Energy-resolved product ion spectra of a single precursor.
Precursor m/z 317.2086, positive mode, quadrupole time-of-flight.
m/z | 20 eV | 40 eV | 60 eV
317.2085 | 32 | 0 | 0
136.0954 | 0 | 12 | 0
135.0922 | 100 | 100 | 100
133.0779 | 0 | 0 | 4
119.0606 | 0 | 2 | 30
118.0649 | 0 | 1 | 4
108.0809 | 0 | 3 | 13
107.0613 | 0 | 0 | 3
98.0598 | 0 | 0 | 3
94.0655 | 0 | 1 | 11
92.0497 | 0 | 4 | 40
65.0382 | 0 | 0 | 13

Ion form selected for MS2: [M+H]+. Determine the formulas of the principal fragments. 135.0922 C8H11N2+; 119.0606 C7H7N2+; 94.0655 C6H8N+; 92.0497 C6H6N+. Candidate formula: C16H24N6O. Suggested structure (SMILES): CCn1cnnc1C1CN(Cc2cnccc2N(C)C)CCO1.
